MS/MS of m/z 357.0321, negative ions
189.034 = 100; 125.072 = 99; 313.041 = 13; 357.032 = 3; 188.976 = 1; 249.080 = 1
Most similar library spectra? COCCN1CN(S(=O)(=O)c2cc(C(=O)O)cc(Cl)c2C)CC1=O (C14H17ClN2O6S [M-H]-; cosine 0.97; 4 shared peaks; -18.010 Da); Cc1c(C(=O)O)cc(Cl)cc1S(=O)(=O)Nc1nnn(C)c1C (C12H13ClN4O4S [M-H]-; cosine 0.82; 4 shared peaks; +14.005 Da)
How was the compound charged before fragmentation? [M-H]-
Identify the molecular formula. C14H15ClN2O5S
IHD? 8
Which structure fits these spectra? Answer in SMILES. Cc1c(C(=O)O)cc(Cl)cc1S(=O)(=O)N1CC(=O)N(C2CC2)C1
MS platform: Bruker timsTOF Pro 2
Energy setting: 20/40/60 eV combined
CCS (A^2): 186.7
